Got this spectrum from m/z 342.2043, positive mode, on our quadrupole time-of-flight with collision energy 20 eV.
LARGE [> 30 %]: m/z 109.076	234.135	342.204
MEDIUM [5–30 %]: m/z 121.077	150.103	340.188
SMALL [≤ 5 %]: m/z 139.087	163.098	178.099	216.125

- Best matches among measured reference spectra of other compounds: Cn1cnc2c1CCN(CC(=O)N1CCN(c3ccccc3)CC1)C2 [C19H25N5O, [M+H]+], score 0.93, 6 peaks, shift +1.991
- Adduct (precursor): [M+H]+
- What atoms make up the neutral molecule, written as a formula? C17H23N7O
- Major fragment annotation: 234.135 C11H16N5O+; 163.098 C8H11N4+; 150.103 C8H12N3+; 139.087 C7H11N2O+; 121.077 C7H9N2+; 109.076 C6H9N2+
- What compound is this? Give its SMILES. Cn1cnc2c1CCN(CC(=O)N1CCN(c3ncccn3)CC1)C2
